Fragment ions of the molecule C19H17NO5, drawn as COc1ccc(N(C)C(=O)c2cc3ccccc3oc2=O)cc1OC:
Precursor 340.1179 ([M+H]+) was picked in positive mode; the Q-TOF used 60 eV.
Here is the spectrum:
0-5%: 94.065
5-30%: 75.023 [C6H3+]	108.045	109.053	122.060 [C7H8NO+]	129.040	145.029 [C9H5O2+]
30-100%: 89.039 [C7H5+]	101.039 [C8H5+]	124.076 [C7H10NO+]	152.071 [C8H10NO2+]	173.024 [C10H5O3+]
CCS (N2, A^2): 174.8
